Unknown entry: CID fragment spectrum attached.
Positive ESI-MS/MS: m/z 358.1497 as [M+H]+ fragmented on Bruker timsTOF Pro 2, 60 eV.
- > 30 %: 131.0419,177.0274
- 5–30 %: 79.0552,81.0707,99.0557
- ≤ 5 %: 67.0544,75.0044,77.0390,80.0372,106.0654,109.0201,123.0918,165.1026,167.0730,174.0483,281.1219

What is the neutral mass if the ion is [M+H]+? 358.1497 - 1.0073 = 357.1424 Da.
63 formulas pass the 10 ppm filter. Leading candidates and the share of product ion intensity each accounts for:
C11H20N9O3P -0.7 ppm, 100%
C13H23F3N3O3P -1.4 ppm, 100%
C15H18F3N5O2 +3.3 ppm, 100%
Candidates C15H18F3N5O2 and C11H20N9O3P share identical fragment coverage; final call C15H18F3N5O2 (+3.3 ppm, RDBE 8).
Formulas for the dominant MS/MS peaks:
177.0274 C6H4F3N2O+, loss of C9H15N3O
131.0419 C5H5F2N2+, loss of C10H14FN3O2
99.0557 C4H7N2O+, loss of C11H12F3N3O
81.0707 C6H9+, loss of C9H10F3N5O2
Q: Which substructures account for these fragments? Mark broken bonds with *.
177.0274 *C(=O)c1cc(C(F)(F)F)nn1C
99.0557 *Cc1nnc(C)o1
81.0707 *CC1CCC(*)C1
The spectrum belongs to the C15H18F3N5O2 compound Cc1nnc(CC2CCC(NC(=O)c3cc(C(F)(F)F)nn3C)C2)o1.
